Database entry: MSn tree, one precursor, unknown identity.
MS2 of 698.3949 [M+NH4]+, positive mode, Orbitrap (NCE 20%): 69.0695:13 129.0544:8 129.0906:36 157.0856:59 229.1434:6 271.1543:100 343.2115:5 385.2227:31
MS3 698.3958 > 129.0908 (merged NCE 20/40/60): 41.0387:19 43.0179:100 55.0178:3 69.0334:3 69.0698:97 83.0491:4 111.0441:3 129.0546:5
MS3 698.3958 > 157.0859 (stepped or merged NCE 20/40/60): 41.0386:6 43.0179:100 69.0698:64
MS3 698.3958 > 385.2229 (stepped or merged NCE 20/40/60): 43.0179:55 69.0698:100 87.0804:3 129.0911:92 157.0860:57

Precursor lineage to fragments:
C32H60NO15+ -(C25H47NO13)-> C7H13O2+
C32H60NO15+ -(C24H47NO12)-> C8H13O3+
C32H60NO15+ -(C12H27NO8)-> C20H33O7+
Q: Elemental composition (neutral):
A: C32H56O15
Q: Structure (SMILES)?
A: CCC(C)C(OC(C)=O)C(=O)OC(C(=O)OC(C(=O)OC(C(=O)OCC(O)C(O)C(O)C(O)CO)C(C)CC)C(C)CC)C(C)CC
